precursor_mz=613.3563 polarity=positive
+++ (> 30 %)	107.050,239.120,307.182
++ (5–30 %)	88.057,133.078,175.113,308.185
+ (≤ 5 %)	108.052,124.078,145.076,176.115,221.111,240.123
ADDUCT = [2M+H]+
FORMULA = C17H23FN2O2
FRAGMENTS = 307.182 C17H24FN2O2+; 133.078 C5H10FN2O+; 88.057 C4H7FN+
SMILES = C1(C(=O)NCc2ccccc2OC2CCCC2)CC(F)CN1
NAME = (2R,4S)-N-{[2-(cyclopentyloxy)phenyl]methyl}-4-fluoropyrrolidine-2-carboxamide
INSTRUMENT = Bruker timsTOF Pro 2
COLLISION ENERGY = stepped 20/40/60 eV
CCS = 242.0
